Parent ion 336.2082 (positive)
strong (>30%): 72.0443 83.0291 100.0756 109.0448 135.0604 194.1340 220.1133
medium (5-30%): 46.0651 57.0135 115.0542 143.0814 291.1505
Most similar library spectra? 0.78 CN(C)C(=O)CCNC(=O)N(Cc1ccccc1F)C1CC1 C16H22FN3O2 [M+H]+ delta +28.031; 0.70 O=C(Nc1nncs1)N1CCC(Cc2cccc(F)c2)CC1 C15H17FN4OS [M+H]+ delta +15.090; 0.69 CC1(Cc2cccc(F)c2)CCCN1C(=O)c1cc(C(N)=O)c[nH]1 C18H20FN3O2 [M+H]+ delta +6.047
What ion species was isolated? [M+H]+
Candidate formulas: C18H26FN3O2 (+0.1 ppm), C8H24F3N9O2 (+1.2 ppm), C21H25N3O (+3.5 ppm); 11 CHNOPSFCl formulas within 5 ppm
Neutral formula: C18H26FN3O2
What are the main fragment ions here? 291.1505 C16H20FN2O2+; 220.1133 C13H15FNO+; 194.1340 C12H17FN+; 135.0604 C9H8F+; 109.0448 C7H6F+; 100.0756 C5H10NO+; 72.0443 C3H6NO+; 46.0651 C2H8N+
Which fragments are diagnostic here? 109.0448 = fluorobenzyl
Inferred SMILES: C1CC(Cc2cccc(F)c2)CCN1C(=O)NCCC(=O)N(C)C
MS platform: Orbitrap ID-X, MSn scans merged into one pseudo-MS2
Energy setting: merged NCE 20/30/40/60
